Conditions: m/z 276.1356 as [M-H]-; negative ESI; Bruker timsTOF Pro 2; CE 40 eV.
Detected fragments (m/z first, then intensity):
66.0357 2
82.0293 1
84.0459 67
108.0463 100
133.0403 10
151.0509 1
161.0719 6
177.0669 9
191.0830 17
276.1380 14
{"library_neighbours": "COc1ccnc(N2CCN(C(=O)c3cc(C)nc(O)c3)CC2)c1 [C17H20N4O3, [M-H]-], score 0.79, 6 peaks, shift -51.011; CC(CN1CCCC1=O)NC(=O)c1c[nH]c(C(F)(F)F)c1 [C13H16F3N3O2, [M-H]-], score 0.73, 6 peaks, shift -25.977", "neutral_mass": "277.1426", "candidate_formulas": "C14H19N3O3 (+0.8 ppm), C13H24ClNO3 (-5.8 ppm), C14H22ClF2N (+7.2 ppm); 12 CHNOPSFCl formulas within 10 ppm", "formula": "C14H19N3O3", "smiles": "Cc1ccc(C(=O)NC(C)CN2CCCC2=O)c(=O)[nH]1"}
